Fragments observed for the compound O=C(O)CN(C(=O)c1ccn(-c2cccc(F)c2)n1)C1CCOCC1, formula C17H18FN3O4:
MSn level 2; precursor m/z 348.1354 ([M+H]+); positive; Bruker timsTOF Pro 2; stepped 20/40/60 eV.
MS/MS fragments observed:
189.0469 / 100 "C10H6FN2O+"
264.0786 / 28 "C12H11FN3O3+"
134.0407 / 11
218.0731 / 8 "C11H9FN3O+"
160.0440 / 6 "C9H5FN2+"
207.0572 / 4
246.0682 / 3 "C12H9FN3O2+"
348.1358 / 2 "C17H19FN3O4+"
Collision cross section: 181.2
